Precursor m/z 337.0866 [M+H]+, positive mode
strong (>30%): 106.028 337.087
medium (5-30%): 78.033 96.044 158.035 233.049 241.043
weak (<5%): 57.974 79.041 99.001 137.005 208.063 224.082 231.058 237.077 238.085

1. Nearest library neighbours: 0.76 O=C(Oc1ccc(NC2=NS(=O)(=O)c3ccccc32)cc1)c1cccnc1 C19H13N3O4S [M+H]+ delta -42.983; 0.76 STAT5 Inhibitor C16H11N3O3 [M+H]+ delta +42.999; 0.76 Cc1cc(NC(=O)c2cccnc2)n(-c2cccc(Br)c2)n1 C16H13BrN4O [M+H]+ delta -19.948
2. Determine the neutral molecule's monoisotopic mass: 336.0793
3. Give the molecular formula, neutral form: C16H12N6OS
4. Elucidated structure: Cc1nnc2sc(-c3cccc(NC(=O)c4cccnc4)c3)nn12
5. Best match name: N-[3-(3-methyl[1,2,4]triazolo[3,4-b][1,3,4]thiadiazol-6-yl)phenyl]nicotinamide
6. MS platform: Orbitrap ID-X
7. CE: merged NCE 20/45/60
